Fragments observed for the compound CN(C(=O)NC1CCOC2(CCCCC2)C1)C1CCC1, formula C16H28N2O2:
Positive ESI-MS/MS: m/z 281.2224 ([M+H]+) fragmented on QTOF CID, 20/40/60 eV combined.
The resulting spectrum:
129.1027 100 "C6H13N2O+"
112.0761 25 "C6H10NO+"
281.2228 24 "C16H29N2O2+"
153.1278 23 "C10H17O+"
185.1288 22 "C9H17N2O2+"
135.1172 16 "C10H15+"
93.0703 10 "C7H9+"
107.0858 8 "C8H11+"
79.0547 7 "C6H7+"
84.0813 6 "C5H10N+"
109.1015 6 "C8H13+"
81.0705 6 "C6H9+"
77.0392 5 "C6H5+"
155.1181 5 "C8H15N2O+"
86.0971 5 "C5H12N+"
91.0547 4 "C7H7+"
